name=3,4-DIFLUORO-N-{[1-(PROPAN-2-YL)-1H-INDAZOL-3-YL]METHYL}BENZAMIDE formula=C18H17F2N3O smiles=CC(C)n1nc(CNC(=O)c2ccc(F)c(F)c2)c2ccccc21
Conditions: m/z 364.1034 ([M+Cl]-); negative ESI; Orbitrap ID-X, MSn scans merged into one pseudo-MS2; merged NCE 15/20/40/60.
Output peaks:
large [30-100%] at m/z 41.9983 [CNO-],125.0355,292.0307,326.0179.
medium [5-30%] at m/z 166.9958,249.0250,290.0338.
